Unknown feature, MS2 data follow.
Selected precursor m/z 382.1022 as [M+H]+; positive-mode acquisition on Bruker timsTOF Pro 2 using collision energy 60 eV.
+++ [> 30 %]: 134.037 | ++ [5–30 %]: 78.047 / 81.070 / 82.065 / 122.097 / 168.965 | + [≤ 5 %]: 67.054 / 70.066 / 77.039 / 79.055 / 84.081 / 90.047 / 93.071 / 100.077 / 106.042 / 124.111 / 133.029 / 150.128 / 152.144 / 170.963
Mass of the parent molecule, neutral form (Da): 381.0940. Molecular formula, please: C18H24BrNO3. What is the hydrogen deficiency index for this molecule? 7. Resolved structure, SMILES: O=C(O)C(c1ccccc1Br)N1CCC(O)C(C2CCCC2)C1.
